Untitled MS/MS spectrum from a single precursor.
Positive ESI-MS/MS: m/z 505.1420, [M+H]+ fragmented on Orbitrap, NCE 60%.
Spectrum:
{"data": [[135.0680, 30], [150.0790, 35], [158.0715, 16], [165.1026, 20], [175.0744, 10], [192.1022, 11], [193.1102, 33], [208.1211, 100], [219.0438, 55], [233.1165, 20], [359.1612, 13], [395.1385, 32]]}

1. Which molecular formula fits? C22H25ClN6O4S
2. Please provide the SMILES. COc1cc(N2CCOCC2)ccc1Nc1ncc(Cl)c(Nc2ccccc2NS(C)(=O)=O)n1
